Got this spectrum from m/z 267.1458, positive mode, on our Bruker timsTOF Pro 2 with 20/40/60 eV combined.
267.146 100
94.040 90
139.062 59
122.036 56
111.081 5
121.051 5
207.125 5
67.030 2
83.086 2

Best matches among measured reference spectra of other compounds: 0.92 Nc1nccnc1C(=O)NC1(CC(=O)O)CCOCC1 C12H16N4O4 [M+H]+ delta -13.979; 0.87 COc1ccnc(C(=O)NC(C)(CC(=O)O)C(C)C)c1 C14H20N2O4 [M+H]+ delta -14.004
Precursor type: [M+H]+
Possible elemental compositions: C12H18N4O3 (+2.4 ppm), C12H26O2S2 (+4.1 ppm), C11H23ClN2O3 (-4.5 ppm), C11H22O7 (+7.4 ppm), C12H21ClF2N2 (+9.0 ppm); 11 CHNOPSFCl formulas within 10 ppm
Formula: C12H18N4O3
Neutral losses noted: C2H4O2 (acetic acid) to 207.125
2D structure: CCC(CC)(CC(=O)O)NC(=O)c1nccnc1N
